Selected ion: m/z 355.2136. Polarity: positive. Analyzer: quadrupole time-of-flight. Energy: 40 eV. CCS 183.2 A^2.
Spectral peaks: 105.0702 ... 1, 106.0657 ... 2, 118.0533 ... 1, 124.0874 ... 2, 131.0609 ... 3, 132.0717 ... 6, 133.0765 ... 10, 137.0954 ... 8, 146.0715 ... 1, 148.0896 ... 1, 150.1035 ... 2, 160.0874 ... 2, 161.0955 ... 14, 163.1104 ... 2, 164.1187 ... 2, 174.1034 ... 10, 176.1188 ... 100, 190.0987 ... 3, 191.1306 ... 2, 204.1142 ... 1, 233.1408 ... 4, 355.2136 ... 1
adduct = [M+H]+
formula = C20H26N4O2
smiles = n1nc(N(C)C)ccc1C1CCCN1C(=O)COc1cc(C)ccc1C
